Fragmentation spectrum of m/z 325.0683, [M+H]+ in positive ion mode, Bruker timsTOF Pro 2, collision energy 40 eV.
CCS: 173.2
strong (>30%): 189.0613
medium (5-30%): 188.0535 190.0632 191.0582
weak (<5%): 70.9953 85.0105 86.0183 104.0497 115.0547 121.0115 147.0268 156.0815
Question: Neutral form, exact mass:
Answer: 324.0602
Question: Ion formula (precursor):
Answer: C14H17N2O3S2+
Question: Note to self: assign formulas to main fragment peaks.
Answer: 189.0613 C11H11NS+, 188.0535 C11H10NS+
Question: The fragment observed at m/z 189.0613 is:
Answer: C11H11NS+
Question: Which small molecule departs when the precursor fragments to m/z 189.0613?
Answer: C3H6NO3S
Question: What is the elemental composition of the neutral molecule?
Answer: C14H16N2O3S2
Question: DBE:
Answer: 8
Question: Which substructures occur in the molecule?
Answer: amide, benzene ring, thiazole
Question: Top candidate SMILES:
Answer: Cc1nc(-c2ccccc2)sc1CS(=O)(=O)C(C)C(N)=O
